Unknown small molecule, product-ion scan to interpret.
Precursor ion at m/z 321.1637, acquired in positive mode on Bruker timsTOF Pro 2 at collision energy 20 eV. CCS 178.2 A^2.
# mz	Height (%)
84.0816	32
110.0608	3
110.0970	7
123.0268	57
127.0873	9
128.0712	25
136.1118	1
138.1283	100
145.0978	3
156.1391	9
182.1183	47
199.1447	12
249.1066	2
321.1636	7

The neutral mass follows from [M+H]+ as 321.1637 - 1.0073 = 320.1564 Da.
How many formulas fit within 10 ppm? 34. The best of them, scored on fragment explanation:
C14H25FN2O3S -1.8 ppm, 88%
C17H24N2O2S +1.8 ppm, 89%
C14H22F2N2O4 +5.2 ppm, 70%
C13H24N2O7 -6.0 ppm, 70%
Top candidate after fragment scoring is C17H24N2O2S at +1.8 ppm with RDBE 7.
Explained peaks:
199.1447 C10H19N2O2+, loss of C7H6S
182.1183 C10H16NO2+, loss of C7H9NS
156.1391 C9H18NO+, loss of C8H7NOS
138.1283 C9H16N+, loss of C8H9NO2S
128.0712 C6H10NO2+, loss of C11H15NS
123.0268 C7H7S+, loss of C10H18N2O2
84.0816 C5H10N+, loss of C12H15NO2S; tetrahydropyridinium (piperidine type)
Substructure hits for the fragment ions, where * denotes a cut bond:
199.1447 *NC(=O)N1CCC(OC2CCC2)CC1
182.1183 *C(=O)N1CCC(OC2CCC2)CC1
156.1391 *N1CCC(OC2CCC2)CC1
128.0712 *OC1CCN(C(*)=O)CC1
Pretty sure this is rac-4-cyclobutoxy-N-[(1R,2S)-2-(thiophen-3-yl)cyclopropyl]piperidine-1-carboxamide, C17H24N2O2S, SMILES O=C(NC1CC1c1ccsc1)N1CCC(OC2CCC2)CC1.
